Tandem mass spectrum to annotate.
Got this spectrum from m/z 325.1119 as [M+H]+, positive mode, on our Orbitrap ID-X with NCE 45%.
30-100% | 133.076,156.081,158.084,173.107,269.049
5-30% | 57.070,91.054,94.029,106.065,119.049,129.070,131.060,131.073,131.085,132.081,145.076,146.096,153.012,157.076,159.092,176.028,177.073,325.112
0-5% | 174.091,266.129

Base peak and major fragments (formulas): 269.049 C13H9N4OS+, 131.085 C10H11+, 57.070 C4H9+
Diagnostic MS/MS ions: 57.070 = butyl cation
Chemical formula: C17H16N4OS
RDB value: 12
Elucidated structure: CC(C)(C)c1ccc(-c2nn3c(-c4ccco4)nnc3s2)cc1
